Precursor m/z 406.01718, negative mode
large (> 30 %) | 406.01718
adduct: [M-H]-
neutral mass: 407.0260
candidate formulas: C18H10N5O3PS (+0.6 ppm), C17H3F6N5O (+0.7 ppm), C11H16F2NO9PS (-1.7 ppm), C13H5F3N9O2P (-2.8 ppm), C16H8ClF6N3O (-3.8 ppm); 120 CHNOPSFCl formulas within 5 ppm
formula: C16H8ClF6N3O
instrument: Orbitrap ID-X
collision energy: NCE 20%
